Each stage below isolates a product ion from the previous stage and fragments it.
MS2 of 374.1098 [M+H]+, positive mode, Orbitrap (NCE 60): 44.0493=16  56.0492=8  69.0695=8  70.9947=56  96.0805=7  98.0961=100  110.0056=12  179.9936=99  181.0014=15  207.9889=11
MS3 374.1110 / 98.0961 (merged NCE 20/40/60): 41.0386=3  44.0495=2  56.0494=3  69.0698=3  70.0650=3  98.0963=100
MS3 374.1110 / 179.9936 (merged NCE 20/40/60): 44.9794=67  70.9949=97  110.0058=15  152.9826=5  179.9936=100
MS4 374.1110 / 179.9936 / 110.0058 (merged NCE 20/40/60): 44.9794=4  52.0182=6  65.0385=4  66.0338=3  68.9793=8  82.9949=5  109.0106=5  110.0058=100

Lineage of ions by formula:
C17H20N5OS2+, minus C11H8N4OS2 gives C6H12N+
C17H20N5OS2+, minus C9H14N4O gives C8H6NS2+, minus C3H2S gives C5H4NS+
Deduce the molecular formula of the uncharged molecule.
C17H19N5OS2
Candidate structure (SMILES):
O=C(Cc1csc(-c2cccs2)n1)N1CCC(Cn2ccnn2)CC1
